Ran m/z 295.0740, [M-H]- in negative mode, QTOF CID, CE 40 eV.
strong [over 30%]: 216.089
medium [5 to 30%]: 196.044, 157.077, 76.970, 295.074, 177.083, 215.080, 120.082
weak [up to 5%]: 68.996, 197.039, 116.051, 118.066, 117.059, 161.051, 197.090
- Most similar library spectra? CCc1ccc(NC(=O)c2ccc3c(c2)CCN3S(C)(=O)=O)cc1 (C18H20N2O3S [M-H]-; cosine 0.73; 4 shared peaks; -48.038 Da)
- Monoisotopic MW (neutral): 296.0806
- Top-ranked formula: C11H15F3N2O2S
- Report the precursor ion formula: C11H14F3N2O2S-
- Rings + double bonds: 4
- Putative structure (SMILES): CC(NCC(F)(F)F)c1cccc(NS(C)(=O)=O)c1
